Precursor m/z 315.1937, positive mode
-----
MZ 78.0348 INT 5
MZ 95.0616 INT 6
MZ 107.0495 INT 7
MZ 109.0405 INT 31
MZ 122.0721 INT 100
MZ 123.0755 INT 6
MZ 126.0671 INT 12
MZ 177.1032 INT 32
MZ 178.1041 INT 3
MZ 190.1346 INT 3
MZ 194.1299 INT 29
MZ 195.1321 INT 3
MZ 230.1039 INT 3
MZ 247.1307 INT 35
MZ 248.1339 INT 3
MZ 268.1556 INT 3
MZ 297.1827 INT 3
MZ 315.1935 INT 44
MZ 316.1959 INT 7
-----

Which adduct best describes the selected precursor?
[M+H]+
Give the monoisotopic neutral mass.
314.1855
Formula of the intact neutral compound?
C16H22N6O
Top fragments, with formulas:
247.1307 C11H15N6O+; 177.1032 C10H13N2O+; 122.0721 C6H8N3+
Structure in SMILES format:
c1nnc(C2(NC(=O)c3cc(C)n(C(C)C4CC4)n3)CCC2)[nH]1
Instrument:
Bruker timsTOF Pro 2
Energy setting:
20/40/60 eV combined
Collision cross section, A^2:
179.8
